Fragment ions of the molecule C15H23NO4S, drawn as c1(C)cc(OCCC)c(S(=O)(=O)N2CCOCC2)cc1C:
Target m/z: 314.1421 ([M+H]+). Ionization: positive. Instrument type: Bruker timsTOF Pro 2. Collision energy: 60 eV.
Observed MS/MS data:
<peak mz="91.054" i="100"/> C7H7+
<peak mz="92.062" i="47"/> C7H8+
<peak mz="77.039" i="43"/> C6H5+
<peak mz="79.054" i="22"/>
<peak mz="93.069" i="18"/> C7H9+
<peak mz="109.065" i="13"/>
<peak mz="141.037" i="13"/> C7H9OS+
<peak mz="107.050" i="12"/>
<peak mz="125.043" i="11"/> C7H9S+
<peak mz="123.027" i="9"/> C7H7S+
<peak mz="81.070" i="8"/>
<peak mz="165.037" i="8"/> C9H9OS+
<peak mz="105.070" i="8"/> C8H9+
<peak mz="88.076" i="7"/> C4H10NO+
<peak mz="97.011" i="7"/>
<peak mz="121.065" i="6"/> C8H9O+
<peak mz="137.060" i="5"/>
<peak mz="103.054" i="5"/> C8H7+
<peak mz="124.034" i="5"/> C7H8S+
<peak mz="122.072" i="4"/> C8H10O+
CCS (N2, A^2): 168.2
